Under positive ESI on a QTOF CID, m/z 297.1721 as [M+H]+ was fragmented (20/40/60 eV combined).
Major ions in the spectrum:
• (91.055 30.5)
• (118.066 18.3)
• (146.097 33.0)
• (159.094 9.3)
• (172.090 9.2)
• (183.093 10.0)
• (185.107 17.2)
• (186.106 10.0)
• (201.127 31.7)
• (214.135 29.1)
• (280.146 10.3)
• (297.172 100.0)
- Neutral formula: C17H20N4O
- Present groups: aniline nitrogen, benzene ring, pyrazole
- Any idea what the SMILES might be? CCc1c(NCc2cc(C)on2)cnn1-c1ccccc1C
